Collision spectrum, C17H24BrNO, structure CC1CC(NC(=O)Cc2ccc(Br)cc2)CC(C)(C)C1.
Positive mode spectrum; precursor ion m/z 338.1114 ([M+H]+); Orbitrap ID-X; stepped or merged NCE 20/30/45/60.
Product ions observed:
{"mz": [41.0386,55.0541,57.0698,69.0697,83.0854,125.1323,168.9648,213.9862,338.1109],
 "intensity": [0.024,0.069,0.070,0.410,0.111,0.023,0.732,0.483,1.000]}
